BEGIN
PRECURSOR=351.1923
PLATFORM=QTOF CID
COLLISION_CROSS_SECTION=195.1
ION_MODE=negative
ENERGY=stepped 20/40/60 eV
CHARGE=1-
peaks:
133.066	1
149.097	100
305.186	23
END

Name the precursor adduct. [M+HCOO]-
Formula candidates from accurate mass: C17H26N2O3 (-0.8 ppm), C11H27N6O2P (+2.6 ppm), C15H31O4P (-6.2 ppm), C15H25F3N2O (+7.2 ppm), C13H30N4S2 (+9.5 ppm); 15 CHNOPSFCl formulas within 10 ppm
Elemental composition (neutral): C17H26N2O3
Proposed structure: C1C(O)CNC1C(=O)NCCOc1ccc(C(C)(C)C)cc1
Compound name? N-[2-(4-tert-butylphenoxy)ethyl]-4-hydroxypyrrolidine-2-carboxamide
